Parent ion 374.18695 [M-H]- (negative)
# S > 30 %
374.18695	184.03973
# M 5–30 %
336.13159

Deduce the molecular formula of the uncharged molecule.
C23H25N3O2
Instrument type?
Orbitrap ID-X
CE:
20% (normalized)
